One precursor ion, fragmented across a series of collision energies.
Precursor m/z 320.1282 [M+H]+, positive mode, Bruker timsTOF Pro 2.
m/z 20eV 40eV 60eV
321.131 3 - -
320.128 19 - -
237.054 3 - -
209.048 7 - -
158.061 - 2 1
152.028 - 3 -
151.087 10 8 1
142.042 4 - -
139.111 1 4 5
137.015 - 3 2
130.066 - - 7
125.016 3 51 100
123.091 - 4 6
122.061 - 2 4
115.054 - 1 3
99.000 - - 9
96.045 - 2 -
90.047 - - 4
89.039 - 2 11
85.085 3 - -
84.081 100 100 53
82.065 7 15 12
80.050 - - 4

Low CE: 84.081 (C5H10N+) most intense. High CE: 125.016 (C7H6Cl+) most intense.
{"fragments": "125.016 C7H6Cl+, 89.039 C7H5+, 84.081 C5H10N+, 82.065 C5H8N+", "formula": "C15H18ClN5O", "smiles": "O=C(NCc1ccccc1Cl)c1cn(C2CCNCC2)nn1"}
